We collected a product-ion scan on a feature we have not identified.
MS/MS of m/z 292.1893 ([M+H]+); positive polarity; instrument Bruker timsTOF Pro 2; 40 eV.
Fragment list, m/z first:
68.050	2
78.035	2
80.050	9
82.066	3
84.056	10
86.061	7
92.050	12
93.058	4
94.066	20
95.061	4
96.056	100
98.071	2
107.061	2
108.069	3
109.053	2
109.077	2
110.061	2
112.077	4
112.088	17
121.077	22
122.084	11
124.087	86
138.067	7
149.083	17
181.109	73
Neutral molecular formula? C13H21N7O
Compound: 1-ethyl-5-{[(3S,4S)-3-methoxy-4-(1H-1,2,3-triazol-4-yl)pyrrolidin-1-yl]methyl}-4-methyl-1H-1,2,3-triazole
Putative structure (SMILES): CCn1nnc(C)c1CN1CC(OC)C(c2c[nH]nn2)C1
